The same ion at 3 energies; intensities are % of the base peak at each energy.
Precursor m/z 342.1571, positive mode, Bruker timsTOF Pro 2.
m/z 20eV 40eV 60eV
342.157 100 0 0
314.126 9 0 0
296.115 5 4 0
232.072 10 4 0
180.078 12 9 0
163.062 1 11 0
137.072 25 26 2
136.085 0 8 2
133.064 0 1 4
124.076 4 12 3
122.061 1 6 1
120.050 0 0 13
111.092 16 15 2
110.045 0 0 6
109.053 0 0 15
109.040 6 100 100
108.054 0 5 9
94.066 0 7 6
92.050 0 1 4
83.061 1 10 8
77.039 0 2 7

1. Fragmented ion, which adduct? [M+H]+
2. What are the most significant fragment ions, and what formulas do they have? 163.062 C7H7N4O+, 124.076 C7H10NO+, 111.092 C6H11N2+, 83.061 C4H7N2+
3. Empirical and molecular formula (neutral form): C17H19N5O3
4. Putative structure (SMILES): CCn1nc(C)cc1-c1nc(CC(=O)Nc2ccccc2OC)no1
